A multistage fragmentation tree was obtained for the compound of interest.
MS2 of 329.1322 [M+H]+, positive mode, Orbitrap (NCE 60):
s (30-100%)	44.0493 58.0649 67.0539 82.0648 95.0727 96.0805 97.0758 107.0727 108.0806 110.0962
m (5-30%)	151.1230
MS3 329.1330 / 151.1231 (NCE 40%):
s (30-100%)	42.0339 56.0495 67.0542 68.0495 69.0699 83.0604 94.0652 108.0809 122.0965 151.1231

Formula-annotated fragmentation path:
C15H22FN2O3S+, minus C6H7FO3S gives C9H15N2+
Question: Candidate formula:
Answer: C15H21FN2O3S
Question: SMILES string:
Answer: O=S(=O)(c1cccc(F)c1)N1CCN(CC(O)C2CC2)CC1
